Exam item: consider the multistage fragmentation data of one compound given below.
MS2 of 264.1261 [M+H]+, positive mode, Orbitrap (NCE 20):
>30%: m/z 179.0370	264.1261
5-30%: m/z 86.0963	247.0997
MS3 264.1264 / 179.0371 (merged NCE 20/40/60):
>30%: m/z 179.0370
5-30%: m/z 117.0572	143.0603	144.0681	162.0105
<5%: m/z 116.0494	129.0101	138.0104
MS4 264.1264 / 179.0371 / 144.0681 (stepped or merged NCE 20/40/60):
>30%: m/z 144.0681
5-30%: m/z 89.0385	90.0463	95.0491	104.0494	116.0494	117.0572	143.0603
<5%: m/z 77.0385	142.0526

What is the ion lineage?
C14H19ClN3+, minus C5H11N gives C9H8ClN2+, minus Cl gives C9H8N2+
formula: C14H18ClN3
name: Didesethyl Chloroquine
smiles: CC(CCCN)Nc1ccnc2cc(Cl)ccc12
